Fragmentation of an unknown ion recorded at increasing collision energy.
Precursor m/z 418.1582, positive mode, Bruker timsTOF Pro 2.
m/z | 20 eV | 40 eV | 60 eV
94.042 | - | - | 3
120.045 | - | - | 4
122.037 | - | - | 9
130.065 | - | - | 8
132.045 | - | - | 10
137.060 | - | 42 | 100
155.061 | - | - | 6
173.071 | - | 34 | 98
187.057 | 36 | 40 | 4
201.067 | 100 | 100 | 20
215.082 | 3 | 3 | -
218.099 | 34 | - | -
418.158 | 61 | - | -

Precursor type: [M+H]+
Note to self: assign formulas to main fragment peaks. 218.099 C10H14F2NO2+; 187.057 C9H9F2O2+; 173.071 C10H9N2O+; 137.060 C8H9O2+
What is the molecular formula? C21H21F2N3O4
Enter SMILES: COc1cc(CN(C)C(=O)CCc2nc3ccccc3c(=O)[nH]2)ccc1OC(F)F
